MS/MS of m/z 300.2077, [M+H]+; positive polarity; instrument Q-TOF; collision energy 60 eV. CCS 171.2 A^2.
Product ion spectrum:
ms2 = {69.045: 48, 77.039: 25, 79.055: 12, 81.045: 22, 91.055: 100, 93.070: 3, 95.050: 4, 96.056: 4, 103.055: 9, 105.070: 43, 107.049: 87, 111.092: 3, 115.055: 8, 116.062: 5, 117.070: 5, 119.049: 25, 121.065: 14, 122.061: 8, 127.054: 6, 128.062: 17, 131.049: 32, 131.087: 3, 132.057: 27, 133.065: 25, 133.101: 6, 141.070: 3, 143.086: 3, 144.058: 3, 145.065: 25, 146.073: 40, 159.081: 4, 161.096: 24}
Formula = C18H25N3O
Smiles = CC(C)n1cncc1CNC1CC(C)(C)Oc2ccccc21
